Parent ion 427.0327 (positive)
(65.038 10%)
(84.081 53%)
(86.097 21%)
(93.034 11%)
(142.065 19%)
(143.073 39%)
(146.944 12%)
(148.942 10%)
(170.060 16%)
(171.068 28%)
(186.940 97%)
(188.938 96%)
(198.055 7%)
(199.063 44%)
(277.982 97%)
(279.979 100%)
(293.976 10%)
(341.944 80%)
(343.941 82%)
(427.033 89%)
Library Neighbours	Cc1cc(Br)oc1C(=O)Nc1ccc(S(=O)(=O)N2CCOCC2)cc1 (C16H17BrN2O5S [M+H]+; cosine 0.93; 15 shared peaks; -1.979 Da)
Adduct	[M+H]+
Formula	C17H19BrN2O4S
Fragments	341.944 C12H9BrNO4S+, 277.982 C12H9BrNO2+, 186.940 C6H4BrO2+
Neutral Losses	C5H11N (piperidine) to 341.944
Groups	amide, sulfonamide, benzene ring, piperidine, furan, aryl bromide
Smiles	Cc1cc(Br)oc1C(=O)Nc1ccc(S(=O)(=O)N2CCCCC2)cc1
Instrument	Bruker timsTOF Pro 2
Collision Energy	20/40/60 eV combined
Ccs	197.9
